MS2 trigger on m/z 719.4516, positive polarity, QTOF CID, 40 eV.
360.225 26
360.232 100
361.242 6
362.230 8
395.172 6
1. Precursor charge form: [2M+H]+
2. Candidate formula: C20H29N3O3
3. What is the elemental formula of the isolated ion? C40H59N6O6+
